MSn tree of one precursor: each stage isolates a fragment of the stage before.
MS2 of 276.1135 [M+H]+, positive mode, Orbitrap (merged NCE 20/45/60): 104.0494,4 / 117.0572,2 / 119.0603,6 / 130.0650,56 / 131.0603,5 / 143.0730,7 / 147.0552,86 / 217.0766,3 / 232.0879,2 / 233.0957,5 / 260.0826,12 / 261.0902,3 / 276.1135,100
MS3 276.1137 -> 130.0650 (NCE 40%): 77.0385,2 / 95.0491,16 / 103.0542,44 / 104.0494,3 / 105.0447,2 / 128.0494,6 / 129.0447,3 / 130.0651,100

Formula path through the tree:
C17H14N3O+ -(C8H6N2O)-> C9H8N+
{"formula": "C17H13N3O", "smiles": "Cn1cc(C=C2C(=O)Nc3cccnc32)c2ccccc21"}
